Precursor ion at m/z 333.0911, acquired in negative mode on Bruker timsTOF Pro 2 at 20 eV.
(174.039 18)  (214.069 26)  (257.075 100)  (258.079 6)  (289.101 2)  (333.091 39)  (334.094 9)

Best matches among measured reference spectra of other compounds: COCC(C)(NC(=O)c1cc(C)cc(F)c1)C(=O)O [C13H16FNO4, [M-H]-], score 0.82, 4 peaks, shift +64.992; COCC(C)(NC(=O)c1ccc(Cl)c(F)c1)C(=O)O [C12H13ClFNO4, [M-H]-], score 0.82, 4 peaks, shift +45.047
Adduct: [M-H]-
Neutral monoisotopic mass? 334.0987
Based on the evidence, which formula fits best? C16H18N2O4S
Any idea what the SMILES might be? COCC(C)(NC(=O)c1csc(-c2ccccc2C)n1)C(=O)O
